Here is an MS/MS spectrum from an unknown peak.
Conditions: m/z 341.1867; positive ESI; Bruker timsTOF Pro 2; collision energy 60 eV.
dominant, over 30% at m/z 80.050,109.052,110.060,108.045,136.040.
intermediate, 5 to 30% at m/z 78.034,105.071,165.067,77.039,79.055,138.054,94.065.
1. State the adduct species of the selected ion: [M+H]+
2. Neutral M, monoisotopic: 340.1787
3. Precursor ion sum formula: C20H25N2O3+
4. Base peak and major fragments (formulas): 136.040 C7H6NO2+; 110.060 C6H8NO+; 109.052 C6H7NO+; 108.045 C6H6NO+; 80.050 C5H6N+
5. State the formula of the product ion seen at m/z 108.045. C6H6NO+
6. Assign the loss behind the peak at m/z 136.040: C13H19NO
7. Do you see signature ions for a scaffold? 77.039 = phenyl
8. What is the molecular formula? C20H24N2O3
9. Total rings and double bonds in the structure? 10
10. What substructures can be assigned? amide, benzene ring, pyridine, piperidine
11. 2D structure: C1(OCCc2ccccc2)CCN(C(=O)c2ccn(C)c(=O)c2)CC1
